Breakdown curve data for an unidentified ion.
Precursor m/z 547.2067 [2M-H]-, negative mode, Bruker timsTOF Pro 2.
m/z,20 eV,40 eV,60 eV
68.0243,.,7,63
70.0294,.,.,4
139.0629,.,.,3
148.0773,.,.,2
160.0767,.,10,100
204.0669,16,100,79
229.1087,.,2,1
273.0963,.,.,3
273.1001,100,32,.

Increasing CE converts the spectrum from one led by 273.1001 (C13H13N4O3-) to one led by 160.0767 (C10H10NO-).
1. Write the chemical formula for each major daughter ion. 273.1001 C13H13N4O3-; 204.0669 C11H10NO3-; 160.0767 C10H10NO-; 68.0243 C2H2N3-
2. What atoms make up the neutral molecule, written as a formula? C13H14N4O3
3. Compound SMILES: O=C(CCn1cncn1)NCc1cccc(C(=O)O)c1
